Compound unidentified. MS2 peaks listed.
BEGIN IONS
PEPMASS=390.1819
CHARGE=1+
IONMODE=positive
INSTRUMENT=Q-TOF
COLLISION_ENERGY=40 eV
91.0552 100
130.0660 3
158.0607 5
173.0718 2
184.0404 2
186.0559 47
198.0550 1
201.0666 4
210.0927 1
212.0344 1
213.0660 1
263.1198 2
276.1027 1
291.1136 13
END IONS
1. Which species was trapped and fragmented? [M+H]+
2. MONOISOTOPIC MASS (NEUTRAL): 389.1739
3. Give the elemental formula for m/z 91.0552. C7H7+
4. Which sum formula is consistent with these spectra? C23H23N3O3
5. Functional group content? amide, lactam, benzene ring
6. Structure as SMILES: c1cccc2c1C(=O)N(Cc1ccccc1)C1(C(=O)NCC3CC3)CCC(=O)N21
